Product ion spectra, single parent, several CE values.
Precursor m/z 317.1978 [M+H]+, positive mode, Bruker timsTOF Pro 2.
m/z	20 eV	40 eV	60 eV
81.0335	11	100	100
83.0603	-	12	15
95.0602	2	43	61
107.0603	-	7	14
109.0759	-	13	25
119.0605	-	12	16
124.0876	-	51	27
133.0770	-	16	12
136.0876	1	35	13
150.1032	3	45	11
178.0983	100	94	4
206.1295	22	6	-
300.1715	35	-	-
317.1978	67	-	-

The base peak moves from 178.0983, C9H12N3O+, at the lowest energy to 81.0335, C5H5O+, at the highest.
- Major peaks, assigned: 300.1715 C17H22N3O2+, 206.1295 C11H16N3O+, 178.0983 C9H12N3O+, 150.1032 C8H12N3+, 136.0876 C7H10N3+, 133.0770 C8H9N2+, 124.0876 C6H10N3+, 119.0605 C7H7N2+
- Which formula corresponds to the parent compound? C17H24N4O2
- Assigned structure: CC(CCc1ccco1)NC1CCC(=O)NC1c1cnn(C)c1
